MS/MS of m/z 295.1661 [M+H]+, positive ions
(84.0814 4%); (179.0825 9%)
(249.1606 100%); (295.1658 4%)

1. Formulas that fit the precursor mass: C13H27O5P (-2.7 ppm), C15H22N2O4 (+2.9 ppm), C13H27FN2S2 (-3.9 ppm); 22 CHNOPSFCl formulas within 10 ppm
2. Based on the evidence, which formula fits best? C15H22N2O4
3. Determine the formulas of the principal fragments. 249.1606 C14H21N2O2+; 179.0825 C9H11N2O2+; 84.0814 C5H10N+
4. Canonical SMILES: CCC(CC)c1cc(C(=O)N2CCCCC2C(=O)O)on1
5. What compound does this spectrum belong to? (2R)-1-[3-(pentan-3-yl)-1,2-oxazole-5-carbonyl]piperidine-2-carboxylic acid
6. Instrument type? Bruker timsTOF Pro 2
7. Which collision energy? 20 eV
8. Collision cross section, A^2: 173.2
